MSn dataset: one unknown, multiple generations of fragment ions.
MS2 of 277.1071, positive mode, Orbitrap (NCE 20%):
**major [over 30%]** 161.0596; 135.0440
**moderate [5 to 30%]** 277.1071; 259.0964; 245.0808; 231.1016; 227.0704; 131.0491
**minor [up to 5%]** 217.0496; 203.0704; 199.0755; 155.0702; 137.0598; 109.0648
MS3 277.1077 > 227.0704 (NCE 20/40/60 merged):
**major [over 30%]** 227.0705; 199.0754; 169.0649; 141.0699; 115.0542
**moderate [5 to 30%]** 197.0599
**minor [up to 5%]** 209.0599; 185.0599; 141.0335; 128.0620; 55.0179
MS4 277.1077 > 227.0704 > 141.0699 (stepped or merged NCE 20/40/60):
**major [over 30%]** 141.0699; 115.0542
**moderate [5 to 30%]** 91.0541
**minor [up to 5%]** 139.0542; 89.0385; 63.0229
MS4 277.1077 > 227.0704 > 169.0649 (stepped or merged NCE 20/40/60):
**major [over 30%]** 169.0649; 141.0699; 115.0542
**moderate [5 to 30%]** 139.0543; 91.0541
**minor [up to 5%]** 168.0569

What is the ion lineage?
C15H17O5+ -(CH6O2)-> C14H11O3+ -(C3H2O3)-> C11H9+
C15H17O5+ -(CH6O2)-> C14H11O3+ -(C2H2O2)-> C12H9O+
1. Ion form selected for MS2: [M+H]+
2. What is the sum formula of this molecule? C15H16O5
3. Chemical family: Phenylpropanoids and polyketides / Kavalactones
4. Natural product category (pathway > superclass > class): Shikimates and Phenylpropanoids / Styrylpyrones
5. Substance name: Dihydromethysticin
6. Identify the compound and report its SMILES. COC1=CC(=O)OC(CCc2ccc3c(c2)OCO3)C1
